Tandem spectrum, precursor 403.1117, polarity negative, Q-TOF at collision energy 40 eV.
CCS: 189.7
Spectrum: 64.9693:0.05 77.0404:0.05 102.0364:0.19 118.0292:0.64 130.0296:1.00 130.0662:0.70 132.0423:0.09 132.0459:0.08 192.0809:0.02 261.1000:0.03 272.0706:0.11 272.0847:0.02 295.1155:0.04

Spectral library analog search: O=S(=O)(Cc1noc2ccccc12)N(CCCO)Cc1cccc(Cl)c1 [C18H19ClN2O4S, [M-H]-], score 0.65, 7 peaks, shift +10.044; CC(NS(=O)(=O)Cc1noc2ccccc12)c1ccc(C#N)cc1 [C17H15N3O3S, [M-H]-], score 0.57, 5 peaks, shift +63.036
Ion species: [M-H]-
Formula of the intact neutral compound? C23H20N2O3S
SMILES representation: O=S(=O)(Cc1noc2ccccc12)N1CCc2ccccc2C1c1ccccc1
